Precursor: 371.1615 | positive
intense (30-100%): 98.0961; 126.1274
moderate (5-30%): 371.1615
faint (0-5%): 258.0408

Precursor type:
[M+H]+
Anyone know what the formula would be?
C21H26N2S2
Ontology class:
Organoheterocyclic compounds > Benzothiazines > Phenothiazines
Assigned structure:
CSc1ccc2c(c1)N(CCC1CCCCN1C)c1ccccc1S2
Instrument:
Orbitrap ID-X
Energy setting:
30% (normalized)
